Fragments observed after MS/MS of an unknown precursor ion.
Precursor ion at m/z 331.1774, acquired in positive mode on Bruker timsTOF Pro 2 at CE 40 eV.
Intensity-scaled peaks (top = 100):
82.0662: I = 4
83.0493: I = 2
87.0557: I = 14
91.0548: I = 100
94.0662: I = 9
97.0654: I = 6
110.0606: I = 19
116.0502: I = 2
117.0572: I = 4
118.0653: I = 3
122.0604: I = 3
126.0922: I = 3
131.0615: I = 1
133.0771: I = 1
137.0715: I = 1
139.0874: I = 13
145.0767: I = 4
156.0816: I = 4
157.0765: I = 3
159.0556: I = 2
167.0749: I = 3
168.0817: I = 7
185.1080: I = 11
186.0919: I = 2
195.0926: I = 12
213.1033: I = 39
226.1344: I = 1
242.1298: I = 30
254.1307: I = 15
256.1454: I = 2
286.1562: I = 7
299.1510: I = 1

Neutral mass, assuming [M+H]+: 331.1774 - 1.0073 = 330.1701 Da.
37 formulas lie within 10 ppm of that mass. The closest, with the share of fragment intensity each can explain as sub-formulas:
C17H22N4O3 +2.8 ppm, 93%
C11H23N8O2P +6.0 ppm, 90%
C10H19FN10O2 +7.5 ppm, 87%
The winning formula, C17H22N4O3, shows a +2.8 ppm deviation and RDBE 9.
Key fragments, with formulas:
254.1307 C15H16N3O+, loss of C2H7NO2
242.1298 C14H16N3O+, loss of C3H7NO2
213.1033 C13H13N2O+, loss of C4H10N2O2
139.0874 C7H11N2O+, loss of C10H12N2O2
110.0606 C6H8NO+, loss of C11H15N3O2
91.0548 C7H7+, loss of C10H16N4O3; benzyl/tropylium
87.0557 C3H7N2O+, loss of C14H16N2O2
Correct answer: COC1(c2nc(Cc3ccccc3)no2)CCN(CC(N)=O)CC1 with formula C17H22N4O3
